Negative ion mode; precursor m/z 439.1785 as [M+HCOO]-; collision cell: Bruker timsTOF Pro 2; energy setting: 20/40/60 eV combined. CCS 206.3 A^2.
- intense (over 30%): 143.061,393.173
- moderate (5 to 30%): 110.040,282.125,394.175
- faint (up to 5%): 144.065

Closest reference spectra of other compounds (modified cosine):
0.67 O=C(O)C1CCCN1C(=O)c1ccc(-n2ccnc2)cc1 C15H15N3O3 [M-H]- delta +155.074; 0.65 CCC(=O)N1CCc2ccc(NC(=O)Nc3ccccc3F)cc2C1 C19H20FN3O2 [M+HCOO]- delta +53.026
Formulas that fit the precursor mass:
C14H24F6N4O2 (-0.1 ppm), C22H23FN4O2 (-0.5 ppm), C14H27F5N4OS (-5.8 ppm); 99 CHNOPSFCl formulas within 10 ppm
What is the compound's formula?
C22H23FN4O2
Annotate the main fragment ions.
393.173 C22H22FN4O2-, 282.125 C16H16N3O2-, 143.061 C9H7N2-, 110.040 C6H5FN-
Canonical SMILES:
O=C(Cc1ccc(F)cn1)NC1CC(Cn2ccnc2-c2ccccc2)CC1O
